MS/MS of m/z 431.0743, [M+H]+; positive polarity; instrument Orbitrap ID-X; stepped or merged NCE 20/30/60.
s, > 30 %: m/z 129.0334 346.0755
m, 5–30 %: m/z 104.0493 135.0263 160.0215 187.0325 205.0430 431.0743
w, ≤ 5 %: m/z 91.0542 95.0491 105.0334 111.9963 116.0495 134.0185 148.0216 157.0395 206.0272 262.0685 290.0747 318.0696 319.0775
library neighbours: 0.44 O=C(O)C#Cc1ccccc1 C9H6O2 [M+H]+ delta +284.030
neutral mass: 430.0671
candidate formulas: C21H14N6OS2 (-0.1 ppm), C28H12ClFN2 (-0.7 ppm), C12H22F3O9PS (-0.9 ppm), C16H9F3N10S (-3.3 ppm); 170 CHNOPSFCl formulas within 5 ppm
formula: C21H14N6OS2
rdbe: 18
smiles: O=c1c(N=Nc2nccs2)c(-c2ccccc2)[nH]n1-c1nc(-c2ccccc2)cs1
name: BTSA1
